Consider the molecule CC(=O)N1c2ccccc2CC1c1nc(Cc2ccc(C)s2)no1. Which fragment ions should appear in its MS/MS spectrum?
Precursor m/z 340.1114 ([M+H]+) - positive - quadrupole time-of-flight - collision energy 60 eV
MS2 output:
INTENSE (30-100%): 118.066 [C8H8N+],111.027 [C6H7S+]. MODERATE (5-30%): 91.055 [C7H7+],77.039 [C6H5+]. FAINT (0-5%): 78.047 [C6H6+],117.058 [C8H7N+],113.030.
Collision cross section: 176.7
